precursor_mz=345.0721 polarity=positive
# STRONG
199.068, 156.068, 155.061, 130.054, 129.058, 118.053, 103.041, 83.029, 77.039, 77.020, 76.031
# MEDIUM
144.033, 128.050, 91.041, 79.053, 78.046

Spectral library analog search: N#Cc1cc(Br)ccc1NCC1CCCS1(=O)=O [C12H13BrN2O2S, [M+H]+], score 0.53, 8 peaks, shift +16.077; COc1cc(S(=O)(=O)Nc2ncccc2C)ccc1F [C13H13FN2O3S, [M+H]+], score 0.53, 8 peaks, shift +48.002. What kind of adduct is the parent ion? [M+H]+. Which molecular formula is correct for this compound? C14H14F2N2O4S. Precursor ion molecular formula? C14H15F2N2O4S+. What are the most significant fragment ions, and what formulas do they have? 155.061 C7H8FN2O+; 83.029 C5H4F+; 77.039 C6H5+; 77.020 C3H3F2+; 76.031 C6H4+. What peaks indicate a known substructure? 77.039 = phenyl. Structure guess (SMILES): CS(=O)(=O)c1ccc(-c2noc(C(F)(F)C3(O)CCC3)n2)cc1. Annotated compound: 1-{difluoro[3-(4-methanesulfonylphenyl)-1,2,4-oxadiazol-5-yl]methyl}cyclobutan-1-ol. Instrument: Bruker timsTOF Pro 2. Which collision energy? 60 eV. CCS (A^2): 179.4.
